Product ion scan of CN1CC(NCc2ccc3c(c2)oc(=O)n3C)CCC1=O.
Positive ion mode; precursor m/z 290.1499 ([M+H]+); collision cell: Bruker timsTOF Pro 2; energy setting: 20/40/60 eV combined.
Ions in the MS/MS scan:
[77.039,5] [91.055,3] [103.042,11] [112.076,4] [118.065,10] [162.056,100] [290.151,4]
Ion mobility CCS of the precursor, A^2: 170.8
